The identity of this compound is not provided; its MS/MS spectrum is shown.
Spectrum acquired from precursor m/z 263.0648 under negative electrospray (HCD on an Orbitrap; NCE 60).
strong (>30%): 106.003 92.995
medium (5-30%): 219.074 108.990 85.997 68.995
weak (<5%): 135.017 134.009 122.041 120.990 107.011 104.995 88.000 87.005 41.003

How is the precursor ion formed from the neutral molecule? [M-H]-. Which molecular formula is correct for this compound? C10H11F3N2O3. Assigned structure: C(F)(F)(F)c1c(C(=O)O)cnn1C1CCCOC1.
